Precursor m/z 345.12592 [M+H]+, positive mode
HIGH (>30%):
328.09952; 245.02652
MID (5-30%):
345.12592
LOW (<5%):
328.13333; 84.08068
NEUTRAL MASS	344.1195
FORMULA	C18H20N2O3S
PRECURSOR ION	C18H21N2O3S+
SMILES	NC(CNC(=O)c1ccc(-c2ccc3c(c2)OCCO3)s1)C1CC1
INSTRUMENT	Orbitrap ID-X
COLLISION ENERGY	NCE 15
